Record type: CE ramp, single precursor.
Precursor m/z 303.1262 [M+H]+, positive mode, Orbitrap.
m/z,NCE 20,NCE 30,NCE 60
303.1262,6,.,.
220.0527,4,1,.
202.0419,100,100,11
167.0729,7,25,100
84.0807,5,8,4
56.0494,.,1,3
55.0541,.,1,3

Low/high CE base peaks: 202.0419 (C12H9ClN+) / 167.0729 (C12H9N+).
Give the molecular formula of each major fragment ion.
202.0419 C12H9ClN+; 167.0729 C12H9N+
What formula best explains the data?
C17H19ClN2O
Enter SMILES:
Clc1ccc(C(OC2CCNCC2)c2ccccn2)cc1
